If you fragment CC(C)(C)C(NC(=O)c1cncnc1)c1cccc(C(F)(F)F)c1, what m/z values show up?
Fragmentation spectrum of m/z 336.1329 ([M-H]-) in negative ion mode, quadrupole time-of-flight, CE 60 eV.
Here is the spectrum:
79.031 1000
112.021 29
132.025 88
145.028 356
151.024 59
152.028 99
152.031 184
152.037 77
170.026 36
199.021 26
199.031 25
CCS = 177.2
